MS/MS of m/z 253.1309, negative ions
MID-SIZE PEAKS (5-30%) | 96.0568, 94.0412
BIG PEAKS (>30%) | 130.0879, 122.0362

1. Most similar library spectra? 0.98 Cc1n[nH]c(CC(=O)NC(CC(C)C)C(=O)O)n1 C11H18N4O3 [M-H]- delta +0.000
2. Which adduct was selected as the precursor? [M-H]-
3. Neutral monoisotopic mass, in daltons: 254.1379
4. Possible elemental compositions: C11H18N4O3 (+1.1 ppm), C6H19ClN8O (+4.5 ppm), C9H15FN8 (-8.6 ppm); 10 CHNOPSFCl formulas within 10 ppm
5. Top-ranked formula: C11H18N4O3
6. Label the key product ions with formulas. 130.0879 C6H12NO2-, 122.0362 C5H4N3O-, 96.0568 C4H6N3-, 94.0412 C4H4N3-
7. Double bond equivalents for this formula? 5
8. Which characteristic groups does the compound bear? carboxylic acid; amide
9. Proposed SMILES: CCCCC(NC(=O)Cc1nc(C)n[nH]1)C(=O)O
10. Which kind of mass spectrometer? Bruker timsTOF Pro 2
11. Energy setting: 40 eV
12. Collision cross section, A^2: 162.2
